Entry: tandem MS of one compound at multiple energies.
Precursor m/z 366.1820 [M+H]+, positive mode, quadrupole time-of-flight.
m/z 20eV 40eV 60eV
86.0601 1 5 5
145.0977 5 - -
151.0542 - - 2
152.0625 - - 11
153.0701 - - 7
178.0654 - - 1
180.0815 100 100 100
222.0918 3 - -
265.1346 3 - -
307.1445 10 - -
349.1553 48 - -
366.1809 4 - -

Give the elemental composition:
C21H23N3O3
SMILES:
NC(=O)CC1COCCN1C(=O)CCn1c2ccccc2c2ccccc21
